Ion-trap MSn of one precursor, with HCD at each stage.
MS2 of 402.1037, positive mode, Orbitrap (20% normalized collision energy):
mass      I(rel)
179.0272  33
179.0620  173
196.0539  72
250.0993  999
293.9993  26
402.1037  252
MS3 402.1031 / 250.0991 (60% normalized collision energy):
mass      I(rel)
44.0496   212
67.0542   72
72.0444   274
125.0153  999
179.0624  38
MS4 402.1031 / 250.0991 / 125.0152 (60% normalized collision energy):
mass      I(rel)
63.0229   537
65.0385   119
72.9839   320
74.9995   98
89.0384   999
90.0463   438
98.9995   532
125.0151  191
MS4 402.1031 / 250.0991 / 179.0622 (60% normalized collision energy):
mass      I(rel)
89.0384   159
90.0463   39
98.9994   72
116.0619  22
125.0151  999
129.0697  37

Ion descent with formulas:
C20H21ClN3O2S+, minus C6H4N2OS gives C14H17ClNO+, minus C7H11NO gives C7H6Cl+
C20H21ClN3O2S+, minus C6H4N2OS gives C14H17ClNO+, minus C3H5NO gives C11H12Cl+
1. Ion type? [M+H]+
2. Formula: C20H20ClN3O2S
3. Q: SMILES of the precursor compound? O=C(NCCn1cnc2ccsc2c1=O)C1(c2ccc(Cl)cc2)CCCC1
